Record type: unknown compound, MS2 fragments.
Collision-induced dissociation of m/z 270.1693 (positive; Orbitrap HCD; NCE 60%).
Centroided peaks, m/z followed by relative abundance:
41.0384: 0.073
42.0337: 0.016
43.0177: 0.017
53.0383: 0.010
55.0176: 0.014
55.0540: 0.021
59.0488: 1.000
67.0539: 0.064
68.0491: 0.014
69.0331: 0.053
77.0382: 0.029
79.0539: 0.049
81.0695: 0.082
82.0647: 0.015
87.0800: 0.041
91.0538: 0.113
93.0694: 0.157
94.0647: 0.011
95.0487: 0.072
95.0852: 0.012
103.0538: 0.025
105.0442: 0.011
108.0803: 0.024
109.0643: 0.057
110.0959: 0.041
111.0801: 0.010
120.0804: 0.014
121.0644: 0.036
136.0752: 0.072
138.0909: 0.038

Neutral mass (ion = [M+H]+): 270.1693 - 1.0073 = 269.1620 Da.
5 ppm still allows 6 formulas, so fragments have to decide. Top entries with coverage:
C8H24N5O3P +1.3 ppm, 53%
C14H23NO4 -2.5 ppm, 98%
C7H20FN7O3 +3.2 ppm, 62%
Chosen: C14H23NO4. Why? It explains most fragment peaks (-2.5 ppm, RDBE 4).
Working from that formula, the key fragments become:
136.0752 C8H10NO+, loss of C6H14O3
95.0487 C6H7O+, loss of C8H17NO3
93.0694 C7H9+, loss of C7H15NO4
91.0538 C7H7+, loss of C7H17NO4
81.0695 C6H9+, loss of C8H15NO4
59.0488 C3H7O+, loss of C11H17NO3
41.0384 C3H5+, loss of C11H19NO4
The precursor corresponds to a C14H23NO4 species with structure C(C)C(OCC)C(=O)N1CCC2(CC1)CC2C(=O)O.
Record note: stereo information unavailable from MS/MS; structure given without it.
